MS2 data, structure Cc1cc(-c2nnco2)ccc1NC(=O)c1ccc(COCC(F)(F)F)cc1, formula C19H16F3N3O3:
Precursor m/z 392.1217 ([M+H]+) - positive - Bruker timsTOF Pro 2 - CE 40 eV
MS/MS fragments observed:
217.048 <100> C10H8F3O2+ | 135.045 <40> | 118.042 <34> | 200.046 <29> | 350.100 <25> | 90.047 <9> | 274.098 <8> C17H12N3O+ | 177.067 <7> | 292.108 <6> C17H14N3O2+ | 264.114 <6> C16H14N3O+ | 250.088 <5> | 89.039 <5> C7H5+
CCS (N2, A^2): 201.5
